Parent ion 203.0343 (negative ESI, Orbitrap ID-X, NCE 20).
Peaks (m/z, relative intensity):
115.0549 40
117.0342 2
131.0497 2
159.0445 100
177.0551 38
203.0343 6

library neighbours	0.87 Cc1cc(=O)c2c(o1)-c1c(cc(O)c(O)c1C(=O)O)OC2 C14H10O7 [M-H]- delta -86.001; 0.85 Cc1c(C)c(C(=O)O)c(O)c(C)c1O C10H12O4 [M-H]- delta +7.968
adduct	[M-H]-
formula	C11H8O4
fragments	159.0445 C10H7O2-, 115.0549 C9H7-
neutral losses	CO2 (carbon dioxide) to 159.0445
smiles	Cc1c(C(=O)O)oc(=O)c2ccccc12
